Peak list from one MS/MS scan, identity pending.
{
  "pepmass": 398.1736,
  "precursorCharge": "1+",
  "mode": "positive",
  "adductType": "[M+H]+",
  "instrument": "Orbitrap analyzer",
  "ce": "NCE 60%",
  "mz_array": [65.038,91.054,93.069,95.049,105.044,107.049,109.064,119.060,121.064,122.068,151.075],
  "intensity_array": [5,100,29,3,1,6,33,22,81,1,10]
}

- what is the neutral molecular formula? C26H23NO3
- What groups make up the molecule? ketone; methoxy; benzene ring; pyridine
- Connectivity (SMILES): COc1ccccc1Cn1cc(C(=O)c2ccc(C)c(C)c2)c(=O)c2ccccc21
- Any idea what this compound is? 3-(3,4-dimethylbenzoyl)-1-[(2-methoxyphenyl)methyl]-1,4-dihydroquinolin-4-one
